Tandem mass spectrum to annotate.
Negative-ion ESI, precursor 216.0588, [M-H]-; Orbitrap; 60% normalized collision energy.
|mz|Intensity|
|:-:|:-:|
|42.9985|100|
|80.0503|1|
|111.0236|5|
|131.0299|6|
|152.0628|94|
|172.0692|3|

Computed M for [M-H]-: 216.0588 + 1.0073 = 217.0661
Note: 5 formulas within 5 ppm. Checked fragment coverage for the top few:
C8H9F2N3O2 -1.0 ppm, 100%
C13H12ClN +1.1 ppm, 48%
C9H13FNO2P -3.3 ppm, 95%
C11H8FN3O +4.3 ppm, 99%
Discriminating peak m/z 172.0692: C8H9F2N3O2 explains as C7H8F2N3-; C11H8FN3O has no candidate.
Fragment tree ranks C8H9F2N3O2 first (-1.0 ppm, RDBE 5).
Formulas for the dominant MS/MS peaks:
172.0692 C7H8F2N3-, loss of carbon dioxide (CO2)
152.0628 C7H7FN3-, loss of CHFO2
131.0299 C4H3F2N3-, loss of C4H5O2
111.0236 C4H2FN3-, loss of C4H6FO2
Fragment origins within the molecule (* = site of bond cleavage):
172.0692 *C1CCc2nnc(C(F)F)n2C1
Answer: 3-(difluoromethyl)-5H,6H,7H,8H-[1,2,4]triazolo[4,3-a]pyridine-6-carboxylic acid; C8H9F2N3O2; O=C(O)C1CCc2nnc(C(F)F)n2C1
